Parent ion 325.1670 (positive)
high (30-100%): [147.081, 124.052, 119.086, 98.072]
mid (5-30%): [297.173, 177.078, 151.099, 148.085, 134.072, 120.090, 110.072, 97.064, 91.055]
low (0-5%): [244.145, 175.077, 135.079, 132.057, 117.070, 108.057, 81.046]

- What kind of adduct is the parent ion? [M+H]+
- Theoretical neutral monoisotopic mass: 324.1586
- MolecularFormula: C18H20N4O2
- Precursor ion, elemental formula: C18H21N4O2+
- Give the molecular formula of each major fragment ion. 151.099 C7H11N4+; 147.081 C10H11O+; 124.052 C5H6N3O+; 119.086 C9H11+; 98.072 C4H8N3+
- Groups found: amide; nitrile; benzene ring; pyrazole
- Structure, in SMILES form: Cc1cc(NC(=O)C2Cc3cc(C)c(C)cc3O2)n(CCC#N)n1
- Chemical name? N-[1-(2-cyanoethyl)-3-methyl-1H-pyrazol-5-yl]-5,6-dimethyl-2,3-dihydro-1-benzofuran-2-carboxamide
- Instrument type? Bruker timsTOF Pro 2
- CE: 40 eV
- Collision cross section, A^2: 183.1
